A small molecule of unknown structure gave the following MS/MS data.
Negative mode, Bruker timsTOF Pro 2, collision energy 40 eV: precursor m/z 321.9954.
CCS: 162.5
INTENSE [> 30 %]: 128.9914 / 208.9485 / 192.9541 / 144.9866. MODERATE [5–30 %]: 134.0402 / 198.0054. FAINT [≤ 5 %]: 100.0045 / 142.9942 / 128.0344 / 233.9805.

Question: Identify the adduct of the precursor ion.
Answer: [M-H]-
Question: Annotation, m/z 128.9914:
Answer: C6H3ClF-
Question: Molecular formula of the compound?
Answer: C11H11ClFNO5S
Question: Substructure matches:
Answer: carboxylic acid; sulfonamide; benzene ring; morpholine; aryl fluoride; aryl chloride
Question: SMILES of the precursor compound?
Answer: N1(S(=O)(=O)c2ccc(F)cc2Cl)CCOCC1C(=O)O
